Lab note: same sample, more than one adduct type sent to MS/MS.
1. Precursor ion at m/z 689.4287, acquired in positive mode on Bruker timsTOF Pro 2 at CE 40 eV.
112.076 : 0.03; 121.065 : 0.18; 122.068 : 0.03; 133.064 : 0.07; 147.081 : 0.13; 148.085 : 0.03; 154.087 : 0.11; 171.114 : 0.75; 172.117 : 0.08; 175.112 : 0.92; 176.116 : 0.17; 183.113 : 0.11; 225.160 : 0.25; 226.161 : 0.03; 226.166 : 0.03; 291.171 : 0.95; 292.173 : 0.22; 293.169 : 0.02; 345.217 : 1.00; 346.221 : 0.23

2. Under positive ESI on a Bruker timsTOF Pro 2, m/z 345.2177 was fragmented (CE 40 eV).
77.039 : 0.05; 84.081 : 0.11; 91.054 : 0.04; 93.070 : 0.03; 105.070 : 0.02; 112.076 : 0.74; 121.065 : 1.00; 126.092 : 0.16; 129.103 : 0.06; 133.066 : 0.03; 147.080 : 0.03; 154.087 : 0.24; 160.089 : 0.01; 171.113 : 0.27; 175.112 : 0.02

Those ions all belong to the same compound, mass 344.2107 from 689.4287 as [2M+H]+, 344.2104 from 345.2177 as [M+H]+.
Formula: C20H28N2O3
Fragments: from the [M+H]+ precursor, 171.113 C8H15N2O2+, 154.087 C8H12NO2+, 126.092 C7H12NO+, 121.065 C8H9O+, 112.076 C6H10NO+
Smiles: CC(=O)N1CCC(C(=O)NCc2ccc(C)cc2OCC2CC2)CC1
